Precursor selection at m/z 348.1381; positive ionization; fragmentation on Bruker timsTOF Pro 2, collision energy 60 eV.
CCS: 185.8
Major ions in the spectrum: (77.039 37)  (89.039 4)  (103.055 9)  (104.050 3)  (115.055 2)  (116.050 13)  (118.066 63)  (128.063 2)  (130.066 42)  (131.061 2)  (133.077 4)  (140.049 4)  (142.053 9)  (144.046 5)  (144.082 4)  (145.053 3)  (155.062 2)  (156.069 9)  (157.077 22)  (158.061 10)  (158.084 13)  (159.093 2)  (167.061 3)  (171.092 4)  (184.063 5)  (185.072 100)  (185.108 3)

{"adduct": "[M+H]+", "formula": "C17H21N3O3S", "groups": "amide; benzene ring; pyrazole", "smiles": "Cc1c(C(=O)N2CCS(=O)(=O)C(C)(C)C2)cnn1-c1ccccc1"}
